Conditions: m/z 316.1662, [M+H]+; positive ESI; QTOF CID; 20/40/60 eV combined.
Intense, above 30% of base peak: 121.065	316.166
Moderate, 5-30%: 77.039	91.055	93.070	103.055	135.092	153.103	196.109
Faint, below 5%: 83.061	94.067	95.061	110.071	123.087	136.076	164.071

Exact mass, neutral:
315.1583
Composition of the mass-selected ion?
C17H22N3O3+
Identify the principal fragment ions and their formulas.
196.109 C9H14N3O2+; 153.103 C8H13N2O+; 135.092 C8H11N2+; 121.065 C8H9O+; 103.055 C8H7+; 93.070 C7H9+; 91.055 C7H7+; 77.039 C6H5+
Peak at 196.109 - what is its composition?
C9H14N3O2+
Interpret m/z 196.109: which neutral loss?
C8H8O
Proposed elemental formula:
C17H21N3O3
Total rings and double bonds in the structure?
9
List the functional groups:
amide; furan; pyrazole
Resolved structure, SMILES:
C1(C(=O)NC2CCCc3occc32)CCOC1c1cnn(C)c1
Which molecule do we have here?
(2S,3S)-2-(1-methyl-1H-pyrazol-4-yl)-N-(4,5,6,7-tetrahydro-1-benzofuran-4-yl)oxolane-3-carboxamide
